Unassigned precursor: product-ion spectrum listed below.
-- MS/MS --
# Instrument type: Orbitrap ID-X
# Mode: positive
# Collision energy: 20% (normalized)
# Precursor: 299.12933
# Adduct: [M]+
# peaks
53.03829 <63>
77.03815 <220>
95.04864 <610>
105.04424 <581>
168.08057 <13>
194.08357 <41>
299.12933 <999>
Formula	C19H15N4+
Class	Organoheterocyclic compounds > Azoles > Tetrazoles
Groups	benzene ring
Smiles	c1ccc(-c2nn(-c3ccccc3)[n+](-c3ccccc3)n2)cc1
Name	Triphenyltetrazolium
